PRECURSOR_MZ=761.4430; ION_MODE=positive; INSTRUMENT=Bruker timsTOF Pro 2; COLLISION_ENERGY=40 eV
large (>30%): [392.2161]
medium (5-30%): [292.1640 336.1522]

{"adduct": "[2M+Na]+", "formula": "C18H31N3O5", "rdbe": "5", "groups": "amide, carbamate", "smiles": "CC(C)(C)OC(=O)NC1CCCCCC1NC(=O)CCN1CCOC1=O"}
